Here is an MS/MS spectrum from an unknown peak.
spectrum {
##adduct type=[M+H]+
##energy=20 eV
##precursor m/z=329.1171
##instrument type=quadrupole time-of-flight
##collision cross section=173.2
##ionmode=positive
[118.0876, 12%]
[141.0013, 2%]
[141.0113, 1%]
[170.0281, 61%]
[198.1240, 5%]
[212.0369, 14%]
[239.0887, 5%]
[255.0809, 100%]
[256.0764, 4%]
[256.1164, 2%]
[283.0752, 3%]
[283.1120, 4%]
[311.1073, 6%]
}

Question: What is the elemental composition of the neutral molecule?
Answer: C14H20N2O5S
Question: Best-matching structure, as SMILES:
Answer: CCOC(=O)C(C)NC(=O)CCNS(=O)(=O)c1ccccc1
